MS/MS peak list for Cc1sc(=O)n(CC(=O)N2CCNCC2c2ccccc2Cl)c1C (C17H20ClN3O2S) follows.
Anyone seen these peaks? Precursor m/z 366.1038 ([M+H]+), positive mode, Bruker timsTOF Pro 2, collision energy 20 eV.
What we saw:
114.0383[4%] C5H8NS+;
142.0331[30%] C6H8NOS+;
170.0278[100%] C7H8NO2S+;
197.0849[44%] C10H14ClN2+;
213.0706[15%];
348.0936[4%] C17H19ClN3OS+;
366.1043[87%] C17H21ClN3O2S+
